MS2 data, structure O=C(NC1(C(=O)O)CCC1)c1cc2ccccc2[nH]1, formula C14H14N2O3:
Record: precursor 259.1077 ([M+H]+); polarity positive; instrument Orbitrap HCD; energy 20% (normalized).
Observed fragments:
144.0441 100
70.0648 38
213.1024 14
171.0320 3
